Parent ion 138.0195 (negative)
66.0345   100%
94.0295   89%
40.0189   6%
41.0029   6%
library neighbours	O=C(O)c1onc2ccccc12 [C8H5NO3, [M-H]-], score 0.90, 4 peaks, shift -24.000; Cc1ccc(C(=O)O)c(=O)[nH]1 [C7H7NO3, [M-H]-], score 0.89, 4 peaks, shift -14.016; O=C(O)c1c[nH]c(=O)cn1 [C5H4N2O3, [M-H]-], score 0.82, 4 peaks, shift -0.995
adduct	[M-H]-
neutral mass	139.0269
candidate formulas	C4H7F2NS (+0.4 ppm), C6H5NO3 (-1.2 ppm)
formula	C6H5NO3
fragments	94.0295 C5H4NO-; 66.0345 C4H4N-
neutral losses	CO2 (carbon dioxide) to 94.0295
rdbe	5
class	Pyridinecarboxylic acids and derivatives
smiles	O=C(O)c1ncccc1O
name	3-HYDROXYPICOLINIC ACID
reported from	Streptomyces virginiae, Aloe africana
instrument	Orbitrap ID-X
collision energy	60% (normalized)
